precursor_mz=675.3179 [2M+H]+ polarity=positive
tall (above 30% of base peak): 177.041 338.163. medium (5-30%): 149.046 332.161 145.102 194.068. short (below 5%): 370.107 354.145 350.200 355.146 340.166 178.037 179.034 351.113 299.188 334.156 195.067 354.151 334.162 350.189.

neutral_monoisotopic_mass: 337.1539. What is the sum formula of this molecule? C18H19N5O2. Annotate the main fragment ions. 338.163 C18H20N5O2+; 194.068 C7H8N5O2+; 177.041 C7H5N4O2+; 149.046 C6H5N4O+; 145.102 C11H13+. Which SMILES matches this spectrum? CC1(C)CN(C(=O)Cn2ncn3nccc3c2=O)C1c1ccccc1. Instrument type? Bruker timsTOF Pro 2. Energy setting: 40 eV. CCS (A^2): 245.4.
